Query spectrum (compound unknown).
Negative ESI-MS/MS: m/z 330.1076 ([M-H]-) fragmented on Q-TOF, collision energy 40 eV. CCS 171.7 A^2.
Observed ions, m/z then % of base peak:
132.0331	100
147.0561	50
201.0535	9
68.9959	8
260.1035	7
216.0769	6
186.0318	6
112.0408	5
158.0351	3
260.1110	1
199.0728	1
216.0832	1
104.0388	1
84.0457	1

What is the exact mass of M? 331.1144. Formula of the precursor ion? C14H15F3N3O3-. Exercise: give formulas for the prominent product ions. 260.1035 C13H14N3O3-, 216.0769 C11H10N3O2-, 147.0561 C8H7N2O-, 132.0331 C7H4N2O-, 68.9959 CF3-. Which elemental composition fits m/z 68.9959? CF3-. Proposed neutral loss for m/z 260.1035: CHF3. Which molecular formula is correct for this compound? C14H16F3N3O3. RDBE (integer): 7. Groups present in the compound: amide, alcohol, methoxy, pyridine, imidazole, trifluoromethyl. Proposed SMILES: c1nc2cc(OC)ccn2c1C(=O)NC(C)(C)C(O)C(F)(F)F.
